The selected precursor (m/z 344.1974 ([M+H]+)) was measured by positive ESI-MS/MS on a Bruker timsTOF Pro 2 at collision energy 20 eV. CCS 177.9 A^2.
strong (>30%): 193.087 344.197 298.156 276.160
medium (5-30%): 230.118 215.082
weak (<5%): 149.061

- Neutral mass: 343.1896
- Which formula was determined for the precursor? C19H26N3O3+
- Assign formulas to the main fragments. 298.156 C17H20N3O2+, 276.160 C16H22NO3+, 230.118 C14H16NO2+, 193.087 C11H13O3+
- Interpret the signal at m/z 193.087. C11H13O3+
- Which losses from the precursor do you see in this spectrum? C2H6O (ethanol) to 298.156
- Based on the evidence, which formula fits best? C19H25N3O3
- IHD? 9
- Structure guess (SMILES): c1nccn1C1CCCN(C(=O)c2ccc(OC)c(COCC)c2)C1
